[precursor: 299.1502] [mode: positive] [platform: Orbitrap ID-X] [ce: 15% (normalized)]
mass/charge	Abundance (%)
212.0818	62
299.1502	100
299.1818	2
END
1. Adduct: [M+H]+
2. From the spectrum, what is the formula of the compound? C16H18N4O2
3. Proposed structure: O=c1c2[nH]c3ccccc3c2cnn1CCN1CCOCC1
